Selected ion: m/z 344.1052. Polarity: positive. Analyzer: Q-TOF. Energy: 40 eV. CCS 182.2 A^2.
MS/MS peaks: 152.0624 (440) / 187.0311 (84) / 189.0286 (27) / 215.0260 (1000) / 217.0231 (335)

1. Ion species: [M+H]+
2. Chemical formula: C19H18ClNO3
3. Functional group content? carboxylic acid, amide, benzene ring, piperidine, aryl chloride
4. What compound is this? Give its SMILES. O=C(O)C1CCN(C(=O)c2cc(-c3ccccc3)ccc2Cl)CC1
5. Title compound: 1-{4-chloro-[1,1'-biphenyl]-3-carbonyl}piperidine-4-carboxylic acid
